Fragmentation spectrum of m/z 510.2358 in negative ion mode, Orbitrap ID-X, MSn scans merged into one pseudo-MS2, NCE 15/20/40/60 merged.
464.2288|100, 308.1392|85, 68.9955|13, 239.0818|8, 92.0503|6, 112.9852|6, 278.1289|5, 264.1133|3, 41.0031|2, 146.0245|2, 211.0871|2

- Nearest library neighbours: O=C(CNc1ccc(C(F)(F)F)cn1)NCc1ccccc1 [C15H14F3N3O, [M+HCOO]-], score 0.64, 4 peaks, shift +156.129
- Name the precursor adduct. [M+HCOO]-
- Give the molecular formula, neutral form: C25H31N5O4
- The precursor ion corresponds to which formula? C26H32N5O6-
- Structure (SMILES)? O=C(NCCN1CCOCC1)Nc1ccc(C(=O)C=Cc2cccc(N3CCOCC3)n2)cc1
